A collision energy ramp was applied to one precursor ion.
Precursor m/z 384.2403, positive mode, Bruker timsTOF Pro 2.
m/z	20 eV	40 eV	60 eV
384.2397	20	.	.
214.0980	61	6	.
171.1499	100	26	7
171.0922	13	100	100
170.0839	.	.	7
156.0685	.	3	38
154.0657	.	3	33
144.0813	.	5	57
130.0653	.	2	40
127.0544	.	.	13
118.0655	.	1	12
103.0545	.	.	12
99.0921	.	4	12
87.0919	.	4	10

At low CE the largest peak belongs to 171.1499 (C9H19N2O+); by high CE, 171.0922 (C11H11N2+) is largest.
- Which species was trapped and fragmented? [M+H]+
- Product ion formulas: 214.0980 C12H12N3O+; 171.1499 C9H19N2O+; 171.0922 C11H11N2+; 156.0685 C10H8N2+; 154.0657 C11H8N+; 118.0655 C8H8N+; 99.0921 C5H11N2+
- What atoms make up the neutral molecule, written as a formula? C21H29N5O2
- Molecular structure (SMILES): Cc1ccn(-c2ccccc2CNC(=O)N2CCN(C3CCOCC3)CC2)n1
- Compound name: N-{[2-(3-methyl-1H-pyrazol-1-yl)phenyl]methyl}-4-(oxan-4-yl)piperazine-1-carboxamide
